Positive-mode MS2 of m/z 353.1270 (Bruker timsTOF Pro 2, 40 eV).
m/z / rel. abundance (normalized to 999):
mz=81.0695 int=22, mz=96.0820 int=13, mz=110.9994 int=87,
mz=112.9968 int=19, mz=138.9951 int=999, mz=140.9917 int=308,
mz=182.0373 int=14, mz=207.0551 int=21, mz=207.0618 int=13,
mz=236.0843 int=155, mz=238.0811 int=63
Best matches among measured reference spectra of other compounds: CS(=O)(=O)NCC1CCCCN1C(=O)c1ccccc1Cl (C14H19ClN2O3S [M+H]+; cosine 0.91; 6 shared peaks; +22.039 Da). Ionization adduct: [M+H]+. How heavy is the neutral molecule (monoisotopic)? 352.1190. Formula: C17H21ClN2O4. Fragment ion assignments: 236.0843 C13H15ClNO+, 138.9951 C7H4ClO+, 110.9994 C6H4Cl+. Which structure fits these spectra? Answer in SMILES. CC(=O)N(CC(=O)O)C1CCCN(C(=O)c2cccc(Cl)c2)CC1.
